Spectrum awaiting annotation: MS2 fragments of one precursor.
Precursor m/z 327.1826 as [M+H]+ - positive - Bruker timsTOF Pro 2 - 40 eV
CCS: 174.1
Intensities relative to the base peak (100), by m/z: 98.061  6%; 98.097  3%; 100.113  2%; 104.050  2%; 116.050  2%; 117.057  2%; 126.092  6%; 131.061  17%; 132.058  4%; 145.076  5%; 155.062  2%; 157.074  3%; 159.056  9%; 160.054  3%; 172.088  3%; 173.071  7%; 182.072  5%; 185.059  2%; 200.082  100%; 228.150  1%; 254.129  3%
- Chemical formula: C18H22N4O2
- Annotated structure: C=C(C)CN(CC)C(=O)C(=O)Nc1ccccc1-n1nccc1C
